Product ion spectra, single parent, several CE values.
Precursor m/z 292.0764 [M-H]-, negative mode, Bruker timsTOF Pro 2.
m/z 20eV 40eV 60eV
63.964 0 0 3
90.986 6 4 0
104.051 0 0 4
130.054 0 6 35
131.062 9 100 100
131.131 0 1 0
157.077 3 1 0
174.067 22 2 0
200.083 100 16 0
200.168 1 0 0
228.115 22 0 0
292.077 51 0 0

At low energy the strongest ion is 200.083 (C11H10N3O-), but at high energy 131.062 (C8H7N2-) outgrows it.
Question: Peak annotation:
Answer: 228.115 C13H14N3O-; 200.083 C11H10N3O-; 174.067 C9H8N3O-; 131.062 C8H7N2-; 130.054 C8H6N2-
Question: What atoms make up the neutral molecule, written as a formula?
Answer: C13H15N3O3S
Question: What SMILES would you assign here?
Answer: O=S1(=O)CCN(C(=O)c2n[nH]c3ccc(C)cc23)CC1
